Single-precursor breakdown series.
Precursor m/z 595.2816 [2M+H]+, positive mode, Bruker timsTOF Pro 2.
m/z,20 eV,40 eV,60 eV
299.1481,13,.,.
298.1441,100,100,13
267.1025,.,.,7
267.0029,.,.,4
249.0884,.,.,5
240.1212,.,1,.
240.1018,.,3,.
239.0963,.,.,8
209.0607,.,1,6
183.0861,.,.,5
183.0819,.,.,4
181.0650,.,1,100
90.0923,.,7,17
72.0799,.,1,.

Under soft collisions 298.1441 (C18H20NO3+) leads; under hard collisions 181.0650 (C13H9O+) leads.
Fragments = 298.1441 C18H20NO3+; 181.0650 C13H9O+; 90.0923 C4H12NO+
Formula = C18H19NO3
Smiles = CC(CO)N(C)C(=O)Cc1cc2c(ccc3ccccc32)o1
